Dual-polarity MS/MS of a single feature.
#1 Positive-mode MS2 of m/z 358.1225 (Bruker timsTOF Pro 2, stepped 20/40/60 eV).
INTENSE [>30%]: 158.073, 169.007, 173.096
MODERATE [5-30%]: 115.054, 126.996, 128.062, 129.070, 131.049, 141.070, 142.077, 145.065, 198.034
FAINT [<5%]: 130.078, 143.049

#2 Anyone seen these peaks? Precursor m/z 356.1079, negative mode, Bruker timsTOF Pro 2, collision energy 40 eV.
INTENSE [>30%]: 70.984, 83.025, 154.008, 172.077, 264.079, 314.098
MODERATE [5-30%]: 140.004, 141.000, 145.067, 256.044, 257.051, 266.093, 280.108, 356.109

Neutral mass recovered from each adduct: 357.1152 from 358.1225 as [M+H]+, 357.1152 from 356.1079 as [M-H]-.
- Molecular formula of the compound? C18H19N3O3S
- Major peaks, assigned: from the [M-H]- precursor, 314.098 C16H16N3O2S-, 257.051 C14H11NO2S-, 172.077 C11H10NO-, 154.008 C5H4N3OS-, 140.004 C5H4N2OS-
- Name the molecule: N-{4-[4-(4-methoxyphenyl)-1,2,3,6-tetrahydropyridine-1-carbonyl]-1,3-thiazol-2-yl}acetamide
- Top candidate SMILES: COc1ccc(C2=CCN(C(=O)c3csc(NC(C)=O)n3)CC2)cc1
